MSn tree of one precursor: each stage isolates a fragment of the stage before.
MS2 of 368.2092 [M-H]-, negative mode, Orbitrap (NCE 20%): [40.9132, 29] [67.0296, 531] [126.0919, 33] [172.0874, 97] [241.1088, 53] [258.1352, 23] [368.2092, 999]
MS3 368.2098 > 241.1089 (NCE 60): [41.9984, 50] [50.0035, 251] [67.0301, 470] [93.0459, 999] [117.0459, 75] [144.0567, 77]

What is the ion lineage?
C20H26N5O2- -(C7H13NO)-> C13H13N4O-
Which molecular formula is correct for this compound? C20H27N5O2. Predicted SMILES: c1cncn1-c1ncccc1CNC(=O)CC(C)NC(=O)C1CCCCC1.
